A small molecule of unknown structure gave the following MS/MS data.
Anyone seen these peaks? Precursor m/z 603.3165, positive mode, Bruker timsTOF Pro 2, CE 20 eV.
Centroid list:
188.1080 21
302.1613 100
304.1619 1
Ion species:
[2M+H]+
Formula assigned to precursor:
C30H39N10O4+
State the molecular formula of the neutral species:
C15H19N5O2
RDBE:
9
Functional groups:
amide, aniline nitrogen, benzene ring, piperidine
Please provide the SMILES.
c1cc(N2CCCCC2)ccc1C(=O)NCc1n[nH]c(=O)[nH]1
